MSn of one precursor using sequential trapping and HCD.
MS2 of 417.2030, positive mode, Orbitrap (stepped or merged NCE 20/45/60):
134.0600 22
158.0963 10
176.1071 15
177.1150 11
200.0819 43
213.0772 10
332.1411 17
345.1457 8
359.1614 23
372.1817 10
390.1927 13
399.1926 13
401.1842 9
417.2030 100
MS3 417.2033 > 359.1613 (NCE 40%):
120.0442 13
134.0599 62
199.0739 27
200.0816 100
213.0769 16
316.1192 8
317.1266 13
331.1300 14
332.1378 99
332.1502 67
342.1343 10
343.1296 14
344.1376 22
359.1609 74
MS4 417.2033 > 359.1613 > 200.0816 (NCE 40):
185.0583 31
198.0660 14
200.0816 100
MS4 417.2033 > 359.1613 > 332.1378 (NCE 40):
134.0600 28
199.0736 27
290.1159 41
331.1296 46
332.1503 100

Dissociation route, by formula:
C23H25N6O2+ -(C3H6O)-> C20H19N6O+ -(C2H3)-> C18H16N6O+
- The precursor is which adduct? [M+H]+
- Chemical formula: C23H24N6O2
- Can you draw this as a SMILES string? CN1c2ccccc2C(=O)Nc2cnc(Nc3ccc(N4CCC(O)CC4)cc3)nc21
- Name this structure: XMD16-5
